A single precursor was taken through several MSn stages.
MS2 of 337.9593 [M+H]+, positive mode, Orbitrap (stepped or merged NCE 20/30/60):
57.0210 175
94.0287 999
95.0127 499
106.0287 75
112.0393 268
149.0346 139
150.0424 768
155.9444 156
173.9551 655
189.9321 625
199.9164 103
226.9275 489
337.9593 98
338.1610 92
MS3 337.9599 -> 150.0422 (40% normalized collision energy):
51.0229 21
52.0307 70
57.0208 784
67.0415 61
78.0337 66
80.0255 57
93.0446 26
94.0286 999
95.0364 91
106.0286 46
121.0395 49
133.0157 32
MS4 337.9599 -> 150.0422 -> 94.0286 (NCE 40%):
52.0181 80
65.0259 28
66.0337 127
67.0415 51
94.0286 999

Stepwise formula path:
C12H9BrN3O2S+ -(C5H3BrNS)-> C7H6N2O2+
1. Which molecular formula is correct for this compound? C12H8BrN3O2S
2. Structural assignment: Brc1ccc(SCc2noc(-c3ccco3)n2)nc1
